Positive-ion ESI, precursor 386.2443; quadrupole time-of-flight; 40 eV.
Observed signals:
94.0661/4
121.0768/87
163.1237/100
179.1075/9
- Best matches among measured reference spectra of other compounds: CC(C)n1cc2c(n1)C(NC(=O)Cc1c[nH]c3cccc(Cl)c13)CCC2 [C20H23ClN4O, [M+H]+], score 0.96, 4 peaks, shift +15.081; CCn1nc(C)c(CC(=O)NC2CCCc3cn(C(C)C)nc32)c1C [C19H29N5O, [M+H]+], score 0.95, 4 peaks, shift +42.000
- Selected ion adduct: [M+H]+
- Top-ranked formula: C22H31N3O3
- how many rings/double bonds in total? 9
- Connectivity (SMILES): COc1ccc(C(C)(C)C(=O)NC2CCCc3cn(C(C)C)nc32)cc1OC
